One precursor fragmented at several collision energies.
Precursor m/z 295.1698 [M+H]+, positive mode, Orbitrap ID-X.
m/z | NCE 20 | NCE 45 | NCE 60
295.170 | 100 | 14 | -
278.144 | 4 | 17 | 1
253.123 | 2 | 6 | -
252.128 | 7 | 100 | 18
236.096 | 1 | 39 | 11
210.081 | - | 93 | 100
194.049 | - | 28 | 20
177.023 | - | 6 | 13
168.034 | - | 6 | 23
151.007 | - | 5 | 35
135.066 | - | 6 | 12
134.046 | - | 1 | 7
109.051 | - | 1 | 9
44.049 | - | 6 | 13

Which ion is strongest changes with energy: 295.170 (C13H23N6S+) at the low end, 210.081 (C8H12N5S+) at the high end.
1. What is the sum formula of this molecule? C13H22N6S
2. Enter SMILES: c1nn(CCN)c2nc(SCCC)nc(NCCC)c12
